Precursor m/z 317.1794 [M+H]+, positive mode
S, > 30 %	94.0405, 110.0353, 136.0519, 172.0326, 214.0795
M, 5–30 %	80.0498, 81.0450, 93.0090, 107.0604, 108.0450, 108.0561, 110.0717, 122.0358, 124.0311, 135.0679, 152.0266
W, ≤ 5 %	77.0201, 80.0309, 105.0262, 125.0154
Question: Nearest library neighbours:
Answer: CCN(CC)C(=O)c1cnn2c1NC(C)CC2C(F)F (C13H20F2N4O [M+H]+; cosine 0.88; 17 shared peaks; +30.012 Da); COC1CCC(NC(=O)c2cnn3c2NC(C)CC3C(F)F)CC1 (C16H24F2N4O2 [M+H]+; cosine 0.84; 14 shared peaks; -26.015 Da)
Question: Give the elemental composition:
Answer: C14H22F2N4O2
Question: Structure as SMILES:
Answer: CC1CC(C(F)F)n2ncc(C(=O)NC(CO)C(C)C)c2N1
Question: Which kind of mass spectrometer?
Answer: Bruker timsTOF Pro 2
Question: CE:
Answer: 60 eV
Question: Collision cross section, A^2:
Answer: 175.7
